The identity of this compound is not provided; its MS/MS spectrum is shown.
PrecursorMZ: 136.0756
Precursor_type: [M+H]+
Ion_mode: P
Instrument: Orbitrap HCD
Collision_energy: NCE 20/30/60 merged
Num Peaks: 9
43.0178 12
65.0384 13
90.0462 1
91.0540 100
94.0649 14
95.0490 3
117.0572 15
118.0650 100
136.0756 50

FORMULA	C8H9NO
SMILES	CC(=O)c1ccccc1N
NAME	2'-Aminoacetophenone
REPORTED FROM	Vitis vinifera, Castanopsis cuspidata
